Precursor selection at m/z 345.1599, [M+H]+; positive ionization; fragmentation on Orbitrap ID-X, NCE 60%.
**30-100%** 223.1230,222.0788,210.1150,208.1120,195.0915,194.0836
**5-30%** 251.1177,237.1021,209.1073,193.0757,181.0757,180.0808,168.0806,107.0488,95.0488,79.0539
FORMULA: C22H20N2O2
SMILES: CCn1c2ccccc2c2cc(NC(=O)COc3ccccc3)ccc21
